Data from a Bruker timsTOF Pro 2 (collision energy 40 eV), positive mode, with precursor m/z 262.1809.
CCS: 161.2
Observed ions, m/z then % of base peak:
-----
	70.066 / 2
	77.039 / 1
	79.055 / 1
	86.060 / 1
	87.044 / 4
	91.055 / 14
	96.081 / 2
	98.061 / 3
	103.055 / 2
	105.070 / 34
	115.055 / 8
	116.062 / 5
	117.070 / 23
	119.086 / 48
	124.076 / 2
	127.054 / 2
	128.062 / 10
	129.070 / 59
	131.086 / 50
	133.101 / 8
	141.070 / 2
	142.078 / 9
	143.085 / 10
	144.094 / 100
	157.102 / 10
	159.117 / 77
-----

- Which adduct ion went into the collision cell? [M+H]+
- Exact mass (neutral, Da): 261.1729
- Precursor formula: C16H24NO2+
- Neutral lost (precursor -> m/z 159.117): C4H9NO2
- What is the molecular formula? C16H23NO2
- Degrees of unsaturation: 6
- Which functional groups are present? carboxylic acid; tertiary amine; benzene ring; pyrrolidine
- Candidate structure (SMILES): Cc1ccc(C2CCCN2CCCC(=O)O)cc1C
